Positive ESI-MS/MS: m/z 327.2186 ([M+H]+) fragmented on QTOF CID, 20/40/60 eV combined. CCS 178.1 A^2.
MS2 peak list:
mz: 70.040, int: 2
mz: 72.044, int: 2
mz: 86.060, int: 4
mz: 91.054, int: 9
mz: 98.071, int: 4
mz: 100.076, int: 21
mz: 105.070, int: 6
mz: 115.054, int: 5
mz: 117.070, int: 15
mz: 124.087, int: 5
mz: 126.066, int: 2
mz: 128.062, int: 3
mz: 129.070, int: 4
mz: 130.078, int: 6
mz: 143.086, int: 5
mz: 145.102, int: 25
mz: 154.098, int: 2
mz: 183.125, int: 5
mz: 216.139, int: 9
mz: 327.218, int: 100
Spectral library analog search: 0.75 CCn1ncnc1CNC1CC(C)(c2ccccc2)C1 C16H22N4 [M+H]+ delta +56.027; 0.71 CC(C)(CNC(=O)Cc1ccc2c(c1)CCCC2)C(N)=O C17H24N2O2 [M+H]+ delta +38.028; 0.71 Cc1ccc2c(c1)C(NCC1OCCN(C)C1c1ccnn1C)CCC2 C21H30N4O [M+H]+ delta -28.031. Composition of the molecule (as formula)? C19H26N4O. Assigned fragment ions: 216.139 C14H18NO+, 145.102 C11H13+, 117.070 C9H9+, 100.076 C5H10NO+, 91.054 C7H7+. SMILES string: C1c2ccccc2CCC1CN1CCOC(c2nncn2CC)C1.
